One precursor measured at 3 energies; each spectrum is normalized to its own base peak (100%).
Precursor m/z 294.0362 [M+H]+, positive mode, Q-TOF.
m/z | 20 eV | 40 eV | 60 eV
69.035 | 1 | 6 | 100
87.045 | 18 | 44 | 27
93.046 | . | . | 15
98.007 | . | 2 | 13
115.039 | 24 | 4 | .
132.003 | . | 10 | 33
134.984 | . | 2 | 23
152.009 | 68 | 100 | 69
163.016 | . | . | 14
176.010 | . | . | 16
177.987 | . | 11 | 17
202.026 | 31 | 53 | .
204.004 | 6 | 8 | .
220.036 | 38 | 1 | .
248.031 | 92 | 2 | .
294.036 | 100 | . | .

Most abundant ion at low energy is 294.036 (C9H10F2N3O4S+); at high energy it is 69.035 (C4H5O+).
{"fragments": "248.031 C8H8F2N3O2S+, 177.987 C7HFN3S+, 115.039 C5H7O3+, 87.045 C4H7O2+, 69.035 C4H5O+", "formula": "C9H9F2N3O4S", "name": "(2R,5S)-5-{[5-(difluoromethyl)-1,3,4-thiadiazol-2-yl]carbamoyl}oxolane-2-carboxylic acid", "smiles": "O=C(O)C1CCC(C(=O)Nc2nnc(C(F)F)s2)O1"}
